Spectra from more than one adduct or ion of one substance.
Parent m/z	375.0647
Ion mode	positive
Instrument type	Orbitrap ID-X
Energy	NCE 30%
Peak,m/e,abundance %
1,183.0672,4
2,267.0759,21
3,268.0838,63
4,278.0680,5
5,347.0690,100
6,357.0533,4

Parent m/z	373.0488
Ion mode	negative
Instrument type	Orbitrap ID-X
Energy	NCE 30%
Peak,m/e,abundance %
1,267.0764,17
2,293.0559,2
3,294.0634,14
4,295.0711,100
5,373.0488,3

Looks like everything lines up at 374.0574 from 375.0647 as [M+H]+, 374.0561 from 373.0488 as [M-H]- neutral.
1. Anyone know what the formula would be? C17H14N2O6S
2. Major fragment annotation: from the [M+H]+ precursor, 357.0533 C17H13N2O5S+, 347.0690 C16H15N2O5S+, 268.0838 C15H12N2O3+, 267.0759 C15H11N2O3+
3. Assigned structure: CS(=O)(=O)Nc1cc2occ(NC=O)c(=O)c2cc1Oc1ccccc1
4. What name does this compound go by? Iguratimod
